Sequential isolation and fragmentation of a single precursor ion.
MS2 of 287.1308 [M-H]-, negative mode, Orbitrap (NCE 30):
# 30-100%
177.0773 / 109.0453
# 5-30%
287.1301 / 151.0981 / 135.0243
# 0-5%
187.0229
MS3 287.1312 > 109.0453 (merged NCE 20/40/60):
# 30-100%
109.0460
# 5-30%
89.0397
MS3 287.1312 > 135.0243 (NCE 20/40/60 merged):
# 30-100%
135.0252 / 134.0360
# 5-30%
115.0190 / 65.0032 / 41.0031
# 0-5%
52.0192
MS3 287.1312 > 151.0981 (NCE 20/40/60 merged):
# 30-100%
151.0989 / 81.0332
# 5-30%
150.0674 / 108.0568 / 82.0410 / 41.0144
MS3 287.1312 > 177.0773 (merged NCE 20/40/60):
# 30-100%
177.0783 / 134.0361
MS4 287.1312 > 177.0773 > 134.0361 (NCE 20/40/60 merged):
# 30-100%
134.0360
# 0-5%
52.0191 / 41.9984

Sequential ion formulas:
C15H16FN4O- -(C8H10N4O)-> C7H6F-
C15H16FN4O- -(C8H5FO)-> C7H11N4-
C15H16FN4O- -(C7H7F)-> C8H9N4O- -(C2H5N)-> C6H4N3O-
FORMULA	C15H17FN4O
SMILES	O=C(Cc1cccc(F)c1)Nc1cn[nH]c1C1CCNC1
NAME	2-(3-fluorophenyl)-N-[5-(pyrrolidin-3-yl)-1H-pyrazol-4-yl]acetamide
